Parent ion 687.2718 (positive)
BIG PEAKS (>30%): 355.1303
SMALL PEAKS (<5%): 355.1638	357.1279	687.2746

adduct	[2M+Na]+
formula	C17H21ClN4O
precursor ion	C34H42Cl2N8NaO2+
instrument	Bruker timsTOF Pro 2
collision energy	20 eV
ccs	266.4
